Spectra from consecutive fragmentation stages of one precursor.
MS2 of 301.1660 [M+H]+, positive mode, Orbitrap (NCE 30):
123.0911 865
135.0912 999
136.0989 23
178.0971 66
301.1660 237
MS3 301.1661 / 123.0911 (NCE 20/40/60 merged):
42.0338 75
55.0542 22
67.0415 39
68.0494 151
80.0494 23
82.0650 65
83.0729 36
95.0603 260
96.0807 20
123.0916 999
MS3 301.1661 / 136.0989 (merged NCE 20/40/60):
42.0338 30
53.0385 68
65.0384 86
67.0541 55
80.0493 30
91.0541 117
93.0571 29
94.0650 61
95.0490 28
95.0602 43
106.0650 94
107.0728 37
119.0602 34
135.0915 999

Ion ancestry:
C16H21N4O2+, minus C9H10N2O2 gives C7H11N2+
C16H21N4O2+, minus C8H9N2O2 gives C8H12N2+
formula: C16H20N4O2
smiles: Cn1nc2c(c1CNC(=O)c1noc3c1CCCC3)CCC2
